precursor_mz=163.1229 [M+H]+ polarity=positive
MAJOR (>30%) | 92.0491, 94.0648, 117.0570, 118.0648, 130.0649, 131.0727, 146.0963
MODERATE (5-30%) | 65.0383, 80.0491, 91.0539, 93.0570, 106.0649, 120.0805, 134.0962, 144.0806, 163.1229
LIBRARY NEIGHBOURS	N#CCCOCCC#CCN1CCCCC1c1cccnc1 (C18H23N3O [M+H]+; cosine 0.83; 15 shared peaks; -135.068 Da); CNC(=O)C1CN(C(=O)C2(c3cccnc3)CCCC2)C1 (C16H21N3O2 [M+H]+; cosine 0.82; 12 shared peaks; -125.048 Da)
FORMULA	C10H14N2
PRECURSOR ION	C10H15N2+
FRAGMENTS	130.0649 C9H8N+, 118.0648 C8H8N+, 117.0570 C8H7N+, 94.0648 C6H8N+, 92.0491 C6H6N+
CLASS	Alkaloids and derivatives
SMILES	c1cncc(C2CCCCN2)c1
MAIN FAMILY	Solanaceae
INSTRUMENT	Orbitrap ID-X
COLLISION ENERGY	45% (normalized)
